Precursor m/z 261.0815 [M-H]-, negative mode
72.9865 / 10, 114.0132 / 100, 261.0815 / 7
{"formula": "C12H14N4OS", "fragments": "114.0132 C3H4N3S-", "smiles": "Cc1nnc(NC(=O)NCCc2ccccc2)s1", "name": "3-(5-methyl-1,3,4-thiadiazol-2-yl)-1-(2-phenylethyl)urea", "instrument": "Bruker timsTOF Pro 2", "collision_energy": "20/40/60 eV combined", "ccs": "165.8"}
